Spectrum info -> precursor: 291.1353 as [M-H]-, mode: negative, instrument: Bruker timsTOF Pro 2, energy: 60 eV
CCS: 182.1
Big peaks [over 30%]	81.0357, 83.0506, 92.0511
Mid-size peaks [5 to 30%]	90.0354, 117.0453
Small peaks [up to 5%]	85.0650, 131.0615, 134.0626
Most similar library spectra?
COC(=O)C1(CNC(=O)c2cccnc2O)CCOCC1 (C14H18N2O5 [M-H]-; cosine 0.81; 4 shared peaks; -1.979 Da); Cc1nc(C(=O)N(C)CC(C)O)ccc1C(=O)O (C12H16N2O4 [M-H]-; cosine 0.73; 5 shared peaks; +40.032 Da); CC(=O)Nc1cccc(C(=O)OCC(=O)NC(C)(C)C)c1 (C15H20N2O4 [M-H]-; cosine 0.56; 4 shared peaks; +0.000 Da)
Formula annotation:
C15H20N2O4
Identify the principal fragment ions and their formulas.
117.0453 C7H5N2-, 92.0511 C6H6N-, 90.0354 C6H4N-, 85.0650 C5H9O-, 83.0506 C5H7O-, 81.0357 C5H5O-
Output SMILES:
Cc1nc(C(=O)NCCOC2CCCC2)ccc1C(=O)O
Proposed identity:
6-{[2-(cyclopentyloxy)ethyl]carbamoyl}-2-methylpyridine-3-carboxylic acid
